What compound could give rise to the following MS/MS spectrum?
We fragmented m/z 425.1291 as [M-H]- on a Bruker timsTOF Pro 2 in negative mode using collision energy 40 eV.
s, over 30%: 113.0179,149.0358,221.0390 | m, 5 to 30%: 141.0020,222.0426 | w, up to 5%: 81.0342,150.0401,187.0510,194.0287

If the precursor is [M-H]-, then M = 425.1291 + 1.0073 = 426.1364 Da.
Mass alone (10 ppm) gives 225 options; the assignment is C21H22N4O4S, error +0.5 ppm, RDBE 13.
My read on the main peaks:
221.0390 C10H9N2O2S-, loss of C11H12N2O2
187.0510 C10H7N2O2-, loss of C11H14N2O2S
113.0179 C4H5N2S-, loss of C17H16N2O4
Match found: C21H22N4O4S / n1c(CC(=O)NCc2ccc(C(=O)N(C)C)cc2)csc1NC(=O)c1ccoc1C
